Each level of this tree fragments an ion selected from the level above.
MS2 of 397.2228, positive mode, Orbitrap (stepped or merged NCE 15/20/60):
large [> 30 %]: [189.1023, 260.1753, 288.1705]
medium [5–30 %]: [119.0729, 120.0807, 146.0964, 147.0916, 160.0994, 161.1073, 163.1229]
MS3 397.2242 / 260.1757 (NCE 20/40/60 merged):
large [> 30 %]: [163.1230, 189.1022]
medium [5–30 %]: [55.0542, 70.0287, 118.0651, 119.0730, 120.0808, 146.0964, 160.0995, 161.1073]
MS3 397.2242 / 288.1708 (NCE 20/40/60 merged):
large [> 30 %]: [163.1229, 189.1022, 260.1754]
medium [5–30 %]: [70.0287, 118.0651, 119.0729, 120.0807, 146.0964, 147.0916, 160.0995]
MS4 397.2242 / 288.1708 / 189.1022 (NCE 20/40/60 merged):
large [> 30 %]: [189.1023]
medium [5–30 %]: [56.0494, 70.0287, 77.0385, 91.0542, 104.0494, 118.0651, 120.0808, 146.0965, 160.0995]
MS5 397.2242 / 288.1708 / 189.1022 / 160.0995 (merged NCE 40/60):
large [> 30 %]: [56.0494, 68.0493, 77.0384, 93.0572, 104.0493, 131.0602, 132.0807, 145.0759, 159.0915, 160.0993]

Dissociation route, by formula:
C22H29N4O3+, minus C7H7NO2 gives C15H22N3O+
C22H29N4O3+, minus C6H7NO gives C16H22N3O2+, minus C5H9NO gives C11H13N2O+, minus CHO gives C10H12N2+
Q: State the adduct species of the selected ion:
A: [M+H]+
Q: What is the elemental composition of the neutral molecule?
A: C22H28N4O3
Q: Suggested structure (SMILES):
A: CC(C)C(NC(=O)N1CCN(c2ccccc2)CC1)C(=O)Nc1ccc(O)cc1
